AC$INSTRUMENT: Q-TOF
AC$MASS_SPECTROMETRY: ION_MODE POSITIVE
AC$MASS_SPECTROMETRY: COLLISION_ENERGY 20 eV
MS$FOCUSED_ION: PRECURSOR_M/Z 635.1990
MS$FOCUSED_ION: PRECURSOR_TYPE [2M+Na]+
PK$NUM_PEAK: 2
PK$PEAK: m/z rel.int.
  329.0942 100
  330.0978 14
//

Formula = C15H18N2O3S
